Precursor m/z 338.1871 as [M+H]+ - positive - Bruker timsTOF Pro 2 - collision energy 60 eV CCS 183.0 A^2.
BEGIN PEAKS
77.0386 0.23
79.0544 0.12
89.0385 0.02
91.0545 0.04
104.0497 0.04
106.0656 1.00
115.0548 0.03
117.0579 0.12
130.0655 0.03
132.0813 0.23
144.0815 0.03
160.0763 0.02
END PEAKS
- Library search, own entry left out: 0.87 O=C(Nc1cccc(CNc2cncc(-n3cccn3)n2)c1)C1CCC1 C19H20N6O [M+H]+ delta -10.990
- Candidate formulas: C20H23N3O2 (+2.4 ppm), C18H28NO3P (-2.5 ppm), C14H25F2N3O4 (-4.4 ppm); 30 CHNOPSFCl formulas within 10 ppm
- Give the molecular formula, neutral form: C20H23N3O2
- Fragment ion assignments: 132.0813 C9H10N+; 117.0579 C8H7N+; 106.0656 C7H8N+; 79.0544 C6H7+; 77.0386 C6H5+
- Sum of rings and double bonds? 11
- Can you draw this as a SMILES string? CN(C)C(=O)Cc1ccccc1NC1CCN(c2ccccc2)C1=O
- Give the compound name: N,N-dimethyl-2-{2-[(2-oxo-1-phenylpyrrolidin-3-yl)amino]phenyl}acetamide
